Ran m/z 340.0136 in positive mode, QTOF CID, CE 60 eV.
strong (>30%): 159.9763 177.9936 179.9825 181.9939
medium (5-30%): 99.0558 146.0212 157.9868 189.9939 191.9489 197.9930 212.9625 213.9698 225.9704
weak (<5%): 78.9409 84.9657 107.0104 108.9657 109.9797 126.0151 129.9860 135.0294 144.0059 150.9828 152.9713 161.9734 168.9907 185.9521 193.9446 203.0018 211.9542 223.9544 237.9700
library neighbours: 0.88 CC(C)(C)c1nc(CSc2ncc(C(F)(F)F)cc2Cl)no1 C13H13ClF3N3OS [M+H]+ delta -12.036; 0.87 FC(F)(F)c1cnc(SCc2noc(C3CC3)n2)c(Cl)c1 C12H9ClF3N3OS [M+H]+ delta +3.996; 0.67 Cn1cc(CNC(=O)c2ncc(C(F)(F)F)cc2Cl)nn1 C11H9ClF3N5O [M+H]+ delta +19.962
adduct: [M+H]+
formula: C11H9ClF3N3O2S
rdbe: 7
smiles: COCc1nc(CSc2ncc(C(F)(F)F)cc2Cl)no1
